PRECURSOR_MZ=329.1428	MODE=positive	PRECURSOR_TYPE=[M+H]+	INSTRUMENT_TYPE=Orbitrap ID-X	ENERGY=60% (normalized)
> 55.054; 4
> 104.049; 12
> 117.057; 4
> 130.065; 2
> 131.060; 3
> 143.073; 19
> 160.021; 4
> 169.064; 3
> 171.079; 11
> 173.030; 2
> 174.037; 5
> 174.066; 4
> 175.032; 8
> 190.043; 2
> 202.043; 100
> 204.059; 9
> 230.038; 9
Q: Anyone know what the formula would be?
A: C17H20N4OS
Q: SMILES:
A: C1CCCCC1NC(=O)CSc1ccc(-c2ccncc2)nn1
